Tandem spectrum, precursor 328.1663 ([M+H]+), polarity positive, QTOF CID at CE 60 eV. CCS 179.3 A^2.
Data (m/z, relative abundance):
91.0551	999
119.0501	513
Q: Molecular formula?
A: C18H21N3O3
Q: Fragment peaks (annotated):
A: 119.0501 C8H7O+; 91.0551 C7H7+
Q: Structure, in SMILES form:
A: Cc1ccc(C(=O)N2CCOC(C)C2c2nc(C3CC3)no2)cc1
